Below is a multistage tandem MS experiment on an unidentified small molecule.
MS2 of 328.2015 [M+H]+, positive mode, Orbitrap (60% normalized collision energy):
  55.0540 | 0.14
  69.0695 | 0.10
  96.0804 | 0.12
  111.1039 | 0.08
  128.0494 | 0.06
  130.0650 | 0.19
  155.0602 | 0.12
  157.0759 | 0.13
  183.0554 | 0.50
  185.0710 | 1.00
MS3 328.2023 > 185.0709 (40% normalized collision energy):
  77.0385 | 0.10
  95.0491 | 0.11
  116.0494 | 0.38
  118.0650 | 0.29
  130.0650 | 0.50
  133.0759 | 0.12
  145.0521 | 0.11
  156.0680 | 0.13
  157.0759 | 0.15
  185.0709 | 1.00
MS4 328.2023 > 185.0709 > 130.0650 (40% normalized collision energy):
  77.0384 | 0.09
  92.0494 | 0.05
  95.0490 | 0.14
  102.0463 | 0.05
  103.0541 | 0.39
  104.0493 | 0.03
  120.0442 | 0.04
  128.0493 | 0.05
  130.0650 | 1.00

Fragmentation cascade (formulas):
C19H26N3O2+ -(C8H17NO)-> C11H9N2O+ -(C2HNO)-> C9H8N+
{"formula": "C19H25N3O2", "smiles": "COCc1c(C(=O)N2CC(C)CC(C)C2)cnn1-c1ccccc1"}
